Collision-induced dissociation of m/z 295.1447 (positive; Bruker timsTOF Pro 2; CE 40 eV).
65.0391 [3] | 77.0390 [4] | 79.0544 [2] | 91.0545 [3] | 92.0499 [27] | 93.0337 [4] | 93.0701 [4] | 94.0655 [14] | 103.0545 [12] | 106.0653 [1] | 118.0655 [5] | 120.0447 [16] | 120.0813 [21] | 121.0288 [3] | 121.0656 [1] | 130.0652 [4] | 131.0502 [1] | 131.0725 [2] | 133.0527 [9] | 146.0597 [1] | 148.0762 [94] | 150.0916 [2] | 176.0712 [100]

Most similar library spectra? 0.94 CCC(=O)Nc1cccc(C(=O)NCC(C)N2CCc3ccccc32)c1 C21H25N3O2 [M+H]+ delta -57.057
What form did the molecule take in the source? [M+H-CH3OH]+
Possible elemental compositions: C19H22N2O3 (+1.8 ppm), C9H23FN8O2S (-3.8 ppm), C13H24F2N2O5 (-5.2 ppm), C12H27N2O6P (+9.1 ppm), C14H20F2N6O (-9.3 ppm); 38 CHNOPSFCl formulas within 10 ppm
Which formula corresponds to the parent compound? C19H22N2O3
Annotated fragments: 176.0712 C10H10NO2+; 148.0762 C9H10NO+; 92.0499 C6H6N+
Do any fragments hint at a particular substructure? 77.0390 = phenyl
Molecular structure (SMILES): CCC(=O)Nc1cccc(C(=O)Nc2cccc(C(C)OC)c2)c1
Compound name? N-[3-(1-methoxyethyl)phenyl]-3-propanamidobenzamide
